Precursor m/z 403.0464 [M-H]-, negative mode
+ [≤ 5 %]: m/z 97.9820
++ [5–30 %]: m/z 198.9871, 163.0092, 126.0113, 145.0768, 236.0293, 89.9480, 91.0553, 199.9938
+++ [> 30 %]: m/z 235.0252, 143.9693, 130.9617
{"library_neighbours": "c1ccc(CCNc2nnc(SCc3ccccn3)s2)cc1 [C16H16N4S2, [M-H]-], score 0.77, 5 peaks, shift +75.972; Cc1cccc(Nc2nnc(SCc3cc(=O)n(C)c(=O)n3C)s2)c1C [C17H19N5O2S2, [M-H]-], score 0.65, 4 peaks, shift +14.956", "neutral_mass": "404.0532", "formula": "C18H17ClN4OS2", "smiles": "O=C(CSc1nnc(NCCc2ccccc2)s1)Nc1ccccc1Cl", "name": "N-(2-chlorophenyl)-2-({5-[(2-phenylethyl)amino]-1,3,4-thiadiazol-2-yl}sulfanyl)acetamide", "instrument": "Bruker timsTOF Pro 2", "collision_energy": "40 eV", "ccs": "197.9"}
